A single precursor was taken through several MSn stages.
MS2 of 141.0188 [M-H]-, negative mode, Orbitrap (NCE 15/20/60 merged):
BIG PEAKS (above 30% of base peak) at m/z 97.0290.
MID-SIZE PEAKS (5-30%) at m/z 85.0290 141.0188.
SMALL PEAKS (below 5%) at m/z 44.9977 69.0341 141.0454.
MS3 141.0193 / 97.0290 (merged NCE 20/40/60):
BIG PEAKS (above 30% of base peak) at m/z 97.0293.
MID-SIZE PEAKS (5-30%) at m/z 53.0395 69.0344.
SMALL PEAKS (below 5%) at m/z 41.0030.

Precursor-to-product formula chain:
C6H5O4-, minus CO2 gives C5H5O2-
{"formula": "C6H6O4", "np_class": "Fatty acids > Fatty Acids and Conjugates > Dicarboxylic acids", "name": "trans,trans-Muconic acid", "smiles": "O=C(O)C=CC=CC(=O)O", "reported_from": "Rhodococcus erythropolis"}
